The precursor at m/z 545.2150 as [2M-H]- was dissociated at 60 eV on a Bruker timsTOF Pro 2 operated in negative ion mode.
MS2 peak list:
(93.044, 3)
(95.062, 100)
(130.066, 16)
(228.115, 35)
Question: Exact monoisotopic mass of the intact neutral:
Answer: 273.1113
Question: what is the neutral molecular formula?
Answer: C14H15N3O3
Question: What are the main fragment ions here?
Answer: 228.115 C13H14N3O-; 95.062 C5H7N2-; 93.044 C5H5N2-
Question: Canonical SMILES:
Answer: CCc1cc(C(=O)Nc2ccc(C)c(C(=O)O)c2)n[nH]1
